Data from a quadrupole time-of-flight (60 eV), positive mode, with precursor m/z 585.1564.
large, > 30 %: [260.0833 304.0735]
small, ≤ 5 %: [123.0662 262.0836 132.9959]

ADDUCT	[2M+Na]+
FORMULA	C12H15N3O3S
FRAGMENTS	260.0833 C11H15N3NaOS+
RDBE	7
SMILES	CCN(CC)C(=O)Cn1nc(-c2cccs2)oc1=O
NAME	N,N-diethyl-2-[2-oxo-5-(thiophen-2-yl)-2,3-dihydro-1,3,4-oxadiazol-3-yl]acetamide
